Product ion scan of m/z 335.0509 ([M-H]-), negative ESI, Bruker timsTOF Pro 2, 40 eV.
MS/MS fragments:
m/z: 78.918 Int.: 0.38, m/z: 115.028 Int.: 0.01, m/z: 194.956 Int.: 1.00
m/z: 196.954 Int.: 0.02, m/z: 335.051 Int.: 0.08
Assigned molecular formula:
C14H17BrN4O
Structure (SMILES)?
NCC1CCCC1NC(=O)c1n[nH]c2ccc(Br)cc12
